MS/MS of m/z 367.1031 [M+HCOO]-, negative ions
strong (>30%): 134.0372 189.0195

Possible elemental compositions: C16H18O7 (-1.1 ppm), C9H21ClF2N4O2S (+2.2 ppm), C15H13F3N4O (+2.3 ppm); 34 CHNOPSFCl formulas within 5 ppm
Candidate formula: C16H18O7
Identify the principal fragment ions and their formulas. 189.0195 C10H5O4-, 134.0372 C8H6O2-
Which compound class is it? Organoheterocyclic compounds > Naphthopyrans > Naphthopyranones
Biosynthetic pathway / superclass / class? Polyketides > Naphthalenes > Naphthoquinones
Proposed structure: CC1OC(CCO)CC2(O)C(=O)c3cccc(O)c3C(=O)C12O
Which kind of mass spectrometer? Orbitrap ID-X
Which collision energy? NCE 60
